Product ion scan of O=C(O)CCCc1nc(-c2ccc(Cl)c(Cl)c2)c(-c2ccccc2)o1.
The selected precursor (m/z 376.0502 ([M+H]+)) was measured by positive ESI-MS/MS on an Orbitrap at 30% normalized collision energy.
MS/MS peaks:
105.0334, 71 / 105.0698, 12 / 172.9558, 100 / 330.0450, 21 / 358.0397, 64 / 376.0489, 4
